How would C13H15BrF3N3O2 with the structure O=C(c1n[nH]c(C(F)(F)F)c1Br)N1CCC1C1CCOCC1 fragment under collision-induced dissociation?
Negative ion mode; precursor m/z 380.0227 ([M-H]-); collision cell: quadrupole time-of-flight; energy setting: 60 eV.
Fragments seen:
78.919 100 Br-
117.929 80
142.925 32 C3BrN2-
212.928 28 C4HBrF3N2-
267.934 23 C6H2BrF3N3O-
116.921 10
132.990 5
133.001 4 C4F3N2-
188.007 3 C6HF3N3O-
Ion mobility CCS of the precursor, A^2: 173.1
